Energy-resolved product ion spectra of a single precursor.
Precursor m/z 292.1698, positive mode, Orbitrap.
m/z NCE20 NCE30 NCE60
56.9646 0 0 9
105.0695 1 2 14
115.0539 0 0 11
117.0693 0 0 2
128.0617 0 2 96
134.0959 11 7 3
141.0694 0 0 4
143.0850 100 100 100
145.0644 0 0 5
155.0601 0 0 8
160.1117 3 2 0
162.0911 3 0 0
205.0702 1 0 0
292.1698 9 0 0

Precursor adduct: [M+H-H2O]+
For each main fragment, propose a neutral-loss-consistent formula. 143.0850 C11H11+, 134.0959 C9H12N+, 128.0617 C10H8+, 115.0539 C9H7+, 105.0695 C8H9+
Write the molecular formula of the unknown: C20H23NO2
Proposed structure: Cc1cccc(CC(=O)NCC2(O)CCc3ccccc3C2)c1
